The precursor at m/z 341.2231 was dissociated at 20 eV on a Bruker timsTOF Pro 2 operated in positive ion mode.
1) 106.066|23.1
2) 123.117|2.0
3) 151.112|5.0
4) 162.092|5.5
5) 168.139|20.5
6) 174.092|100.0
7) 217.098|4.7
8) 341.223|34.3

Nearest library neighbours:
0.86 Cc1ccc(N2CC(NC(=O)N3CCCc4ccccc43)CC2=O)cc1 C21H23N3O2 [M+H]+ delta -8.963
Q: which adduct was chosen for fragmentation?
[M+H]+
Top-ranked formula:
C21H28N2O2
Peak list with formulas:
217.098 C12H13N2O2+; 174.092 C11H12NO+; 168.139 C10H18NO+; 162.092 C10H12NO+; 151.112 C10H15O+; 106.066 C7H8N+
Translate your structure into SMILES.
CC(C)=CC1C(C(=O)NCc2ccc(NC(=O)C3CC3)cc2)C1(C)C
